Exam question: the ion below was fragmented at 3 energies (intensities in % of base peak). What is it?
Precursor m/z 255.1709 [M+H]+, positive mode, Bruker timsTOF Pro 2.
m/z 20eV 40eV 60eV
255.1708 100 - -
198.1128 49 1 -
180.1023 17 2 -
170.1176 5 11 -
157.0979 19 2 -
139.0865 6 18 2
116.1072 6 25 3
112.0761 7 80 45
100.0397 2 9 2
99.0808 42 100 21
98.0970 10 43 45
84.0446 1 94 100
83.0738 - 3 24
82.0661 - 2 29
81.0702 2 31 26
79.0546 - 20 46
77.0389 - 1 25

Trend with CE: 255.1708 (C13H23N2O3+) dominant early, 84.0446 (C4H6NO+) dominant late.
fragments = 198.1128 C10H16NO3+; 180.1023 C10H14NO2+; 170.1176 C9H16NO2+; 157.0979 C7H13N2O2+; 139.0865 C7H11N2O+; 116.1072 C6H14NO+; 112.0761 C6H10NO+; 99.0808 C6H11O+
formula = C13H22N2O3
smiles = CCN1CC(C(=O)NC2(C)CCOC2C)CC1=O
name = N-(2,3-dimethyloxolan-3-yl)-1-ethyl-5-oxopyrrolidine-3-carboxamide
